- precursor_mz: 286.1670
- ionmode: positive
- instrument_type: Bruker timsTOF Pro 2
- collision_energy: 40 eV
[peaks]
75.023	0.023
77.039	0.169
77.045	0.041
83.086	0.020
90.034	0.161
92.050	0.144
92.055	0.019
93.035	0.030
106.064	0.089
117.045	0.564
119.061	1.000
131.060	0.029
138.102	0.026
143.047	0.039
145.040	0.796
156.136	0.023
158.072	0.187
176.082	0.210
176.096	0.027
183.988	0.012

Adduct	[M+H]+
Formula	C15H19N5O
Smiles	CN(C(=O)c1cccc(-n2cnnn2)c1)C1CCCCC1
